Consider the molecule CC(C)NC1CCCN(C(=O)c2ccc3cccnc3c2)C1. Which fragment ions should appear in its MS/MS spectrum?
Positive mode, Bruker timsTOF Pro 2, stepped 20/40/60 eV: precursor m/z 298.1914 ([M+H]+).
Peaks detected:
298.1920 : 45 C18H24N3O+
239.1188 : 38 C15H15N2O+
156.0453 : 100 C10H6NO+
128.0500 : 83 C9H6N+
101.0389 : 8
77.0386 : 3 C6H5+
CCS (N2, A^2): 173.8
